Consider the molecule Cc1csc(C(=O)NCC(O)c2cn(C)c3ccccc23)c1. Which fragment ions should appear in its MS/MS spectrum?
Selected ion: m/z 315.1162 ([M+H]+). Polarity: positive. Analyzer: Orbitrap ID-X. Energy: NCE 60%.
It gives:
315.1161=346 (C17H19N2O2S+), 300.0927=480 (C16H16N2O2S+), 299.0851=1000 (C16H15N2O2S+), 285.0695=780 (C15H13N2O2S+), 272.0978=790 (C15H16N2OS+), 271.0901=925 (C15H15N2OS+), 97.0104=128 (C5H5S+)
